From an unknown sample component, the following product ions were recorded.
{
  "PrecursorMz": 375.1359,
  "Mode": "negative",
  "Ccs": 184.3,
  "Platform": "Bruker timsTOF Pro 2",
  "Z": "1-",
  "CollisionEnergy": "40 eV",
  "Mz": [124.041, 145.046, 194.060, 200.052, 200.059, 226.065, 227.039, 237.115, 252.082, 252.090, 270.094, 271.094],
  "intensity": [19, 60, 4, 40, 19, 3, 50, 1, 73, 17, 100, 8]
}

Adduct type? [M+HCOO]-
What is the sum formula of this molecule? C18H19FN2O3
Deduced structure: c12ccccc1c(C(=O)N1CCCC(O)(CC(N)=O)C1)ccc2F
Which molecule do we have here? 2-[1-(4-fluoronaphthalene-1-carbonyl)-3-hydroxypiperidin-3-yl]acetamide
